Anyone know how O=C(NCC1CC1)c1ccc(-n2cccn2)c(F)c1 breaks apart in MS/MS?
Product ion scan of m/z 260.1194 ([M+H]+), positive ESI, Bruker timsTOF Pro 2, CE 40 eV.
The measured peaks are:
# Big peaks
134.0409 161.0517 162.0595 163.0667 189.0464
# Mid-size peaks
109.0450 114.0344 116.0499 133.0457 136.0562 141.0453 142.0529 143.0608 188.0635 206.0733 260.1200
Ion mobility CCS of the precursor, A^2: 166.1
